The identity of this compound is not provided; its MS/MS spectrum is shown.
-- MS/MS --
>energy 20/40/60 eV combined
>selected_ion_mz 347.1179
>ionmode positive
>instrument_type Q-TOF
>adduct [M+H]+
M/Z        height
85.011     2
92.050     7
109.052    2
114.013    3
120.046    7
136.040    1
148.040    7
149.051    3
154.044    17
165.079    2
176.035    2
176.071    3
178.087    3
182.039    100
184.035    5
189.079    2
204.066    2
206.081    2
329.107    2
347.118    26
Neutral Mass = 346.1100
Precursor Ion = C16H19N4O3S+
Fragments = 182.039 C7H8N3OS+; 178.087 C10H12NO2+; 176.071 C10H10NO2+; 154.044 C6H8N3S+; 148.040 C8H6NO2+; 92.050 C6H6N+
Formula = C16H18N4O3S
Groups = amide, thioether, benzene ring
Name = N-(3,4-dihydro-2H-1,5-benzodioxepin-7-yl)-2-{[4-(prop-2-en-1-yl)-4H-1,2,4-triazol-3-yl]sulfanyl}acetamide
Smiles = C=CCn1cnnc1SCC(=O)Nc1ccc2c(c1)OCCCO2
